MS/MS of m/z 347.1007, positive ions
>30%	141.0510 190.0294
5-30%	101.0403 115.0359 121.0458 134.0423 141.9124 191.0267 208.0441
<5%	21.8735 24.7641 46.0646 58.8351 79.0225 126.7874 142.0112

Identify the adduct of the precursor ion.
[M+H]+
What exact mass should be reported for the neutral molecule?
346.0929
So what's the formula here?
C18H13F3N2O2
Note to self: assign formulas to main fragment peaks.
208.0441 C10H6F2N2O+, 190.0294 C10H5FNO2+, 141.0510 C8H7F2+
Functional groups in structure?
amide; benzene ring; aryl fluoride
What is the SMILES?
CC(NC(=O)c1cc(-c2ccccc2F)on1)c1ccc(F)c(F)c1
Instrument:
Bruker timsTOF Pro 2
Collision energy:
40 eV
Collision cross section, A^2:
256.9
